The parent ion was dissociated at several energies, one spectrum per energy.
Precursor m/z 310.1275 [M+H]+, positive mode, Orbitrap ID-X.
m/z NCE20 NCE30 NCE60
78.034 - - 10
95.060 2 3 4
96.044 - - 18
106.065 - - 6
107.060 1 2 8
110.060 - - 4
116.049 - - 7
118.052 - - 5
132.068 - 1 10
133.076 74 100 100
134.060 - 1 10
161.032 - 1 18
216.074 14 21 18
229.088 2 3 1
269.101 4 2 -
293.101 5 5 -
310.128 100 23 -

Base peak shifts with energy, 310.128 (C14H15F3N5+) first, then 133.076 (C8H9N2+) at the top of the ramp.
{"fragments": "216.074 C9H9F3N3+; 133.076 C8H9N2+", "formula": "C14H14F3N5", "smiles": "Cc1nc(NC2CN(c3ccccn3)C2)cc(C(F)(F)F)n1", "name": "2-methyl-N-[1-(pyridin-2-yl)azetidin-3-yl]-6-(trifluoromethyl)pyrimidin-4-amine"}
